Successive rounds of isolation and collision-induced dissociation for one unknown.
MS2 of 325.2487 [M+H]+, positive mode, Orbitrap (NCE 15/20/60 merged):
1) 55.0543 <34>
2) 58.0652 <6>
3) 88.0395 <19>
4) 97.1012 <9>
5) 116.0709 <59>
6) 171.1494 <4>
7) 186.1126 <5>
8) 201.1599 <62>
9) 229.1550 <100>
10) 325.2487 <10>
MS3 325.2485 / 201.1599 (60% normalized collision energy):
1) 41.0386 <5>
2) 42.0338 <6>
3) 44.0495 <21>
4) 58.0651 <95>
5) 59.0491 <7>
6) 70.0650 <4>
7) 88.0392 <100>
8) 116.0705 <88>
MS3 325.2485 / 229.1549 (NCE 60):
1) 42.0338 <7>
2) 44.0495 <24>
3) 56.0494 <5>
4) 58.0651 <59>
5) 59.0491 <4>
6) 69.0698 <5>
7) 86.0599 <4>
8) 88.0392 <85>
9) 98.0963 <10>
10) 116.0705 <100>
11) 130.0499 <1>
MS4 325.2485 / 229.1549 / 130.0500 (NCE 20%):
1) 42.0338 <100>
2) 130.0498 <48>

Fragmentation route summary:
C18H33N2O3+, minus C8H12O gives C10H21N2O2+
C18H33N2O3+, minus C7H12 gives C11H21N2O3+
{"formula": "C18H32N2O3", "smiles": "CC(C)CC1C(=O)NCCCN1C(=O)COC1CCC(C)CC1"}
